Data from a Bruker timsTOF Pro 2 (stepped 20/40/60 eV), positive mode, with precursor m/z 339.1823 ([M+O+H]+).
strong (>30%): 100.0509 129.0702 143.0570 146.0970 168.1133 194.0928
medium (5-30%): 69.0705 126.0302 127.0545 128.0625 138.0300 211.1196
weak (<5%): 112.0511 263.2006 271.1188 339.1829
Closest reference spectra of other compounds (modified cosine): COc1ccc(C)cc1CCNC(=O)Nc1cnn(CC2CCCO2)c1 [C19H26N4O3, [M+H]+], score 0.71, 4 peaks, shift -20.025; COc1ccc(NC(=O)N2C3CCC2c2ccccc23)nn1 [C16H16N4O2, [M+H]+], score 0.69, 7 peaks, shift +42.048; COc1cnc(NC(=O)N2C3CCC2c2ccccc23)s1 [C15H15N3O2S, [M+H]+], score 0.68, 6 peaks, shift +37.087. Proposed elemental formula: C19H22N4O. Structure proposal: c1ccc2c(c1)C1CCC2N1C(=O)Nc1cnn(C(C)C2CC2)c1.
